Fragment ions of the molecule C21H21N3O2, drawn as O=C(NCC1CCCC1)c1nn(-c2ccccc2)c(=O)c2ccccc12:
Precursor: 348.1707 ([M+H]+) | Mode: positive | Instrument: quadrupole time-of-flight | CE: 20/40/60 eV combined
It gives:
# +++, >30%
249.067 / 348.172
# ++, 5-30%
102.034 / 130.030 / 221.072 / 223.087
# +, <5%
93.034 / 205.077 / 248.082 / 266.093
